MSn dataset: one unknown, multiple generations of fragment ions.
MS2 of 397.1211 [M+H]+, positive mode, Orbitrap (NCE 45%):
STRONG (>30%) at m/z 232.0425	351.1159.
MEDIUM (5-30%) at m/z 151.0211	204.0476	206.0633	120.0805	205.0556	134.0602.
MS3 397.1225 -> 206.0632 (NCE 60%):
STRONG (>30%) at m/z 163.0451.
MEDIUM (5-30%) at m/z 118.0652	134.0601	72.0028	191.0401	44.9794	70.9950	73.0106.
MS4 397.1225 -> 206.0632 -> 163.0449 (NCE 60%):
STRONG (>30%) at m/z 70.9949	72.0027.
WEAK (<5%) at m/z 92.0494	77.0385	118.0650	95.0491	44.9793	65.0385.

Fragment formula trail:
C21H21N2O4S+ -(C10H9NO3)-> C11H12NOS+ -(C2H3O)-> C9H9NS+
{"formula": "C21H20N2O4S", "class": "Organic acids and derivatives > Carboxylic acids and derivatives > Amino acids, peptides, and analogues", "smiles": "COc1cccc(-c2nc(C)c(C(=O)NC(Cc3ccccc3)C(=O)O)s2)c1", "name": "EiM08-12838"}
